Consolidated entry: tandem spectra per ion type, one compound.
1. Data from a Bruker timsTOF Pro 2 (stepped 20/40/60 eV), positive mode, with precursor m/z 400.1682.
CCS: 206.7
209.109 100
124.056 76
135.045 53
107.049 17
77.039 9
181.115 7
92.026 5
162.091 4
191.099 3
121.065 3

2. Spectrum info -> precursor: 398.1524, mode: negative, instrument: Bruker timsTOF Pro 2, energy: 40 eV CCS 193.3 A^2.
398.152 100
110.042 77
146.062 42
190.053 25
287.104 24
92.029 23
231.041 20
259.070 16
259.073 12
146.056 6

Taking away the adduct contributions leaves 399.1609 from 400.1682 as [M+H]+; 399.1597 from 398.1524 as [M-H]-.
Formula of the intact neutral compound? C21H22FN3O4. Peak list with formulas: from the [M-H]- precursor, 287.104 C15H15N2O4-, 259.073 C13H11N2O4-, 146.062 C9H8NO-, 110.042 C6H5FN-. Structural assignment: COc1cccc(C(=O)NCC(=O)N(C)C2CCN(c3ccccc3F)C2=O)c1. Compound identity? N-[1-(2-fluorophenyl)-2-oxopyrrolidin-3-yl]-2-[(3-methoxyphenyl)formamido]-N-methylacetamide.
